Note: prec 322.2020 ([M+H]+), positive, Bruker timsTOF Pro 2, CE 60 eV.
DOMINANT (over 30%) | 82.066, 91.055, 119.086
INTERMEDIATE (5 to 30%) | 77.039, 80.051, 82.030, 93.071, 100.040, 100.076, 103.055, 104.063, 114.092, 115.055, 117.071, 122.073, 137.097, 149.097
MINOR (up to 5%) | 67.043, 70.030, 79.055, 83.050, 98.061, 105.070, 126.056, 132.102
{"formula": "C18H27NO4", "precursor_ion": "C18H28NO4+", "groups": "amide, alcohol, methoxy, benzene ring, pyrrolidine", "smiles": "COC1CC(CO)N(C(=O)CCOc2cc(C)cc(C)c2C)C1"}
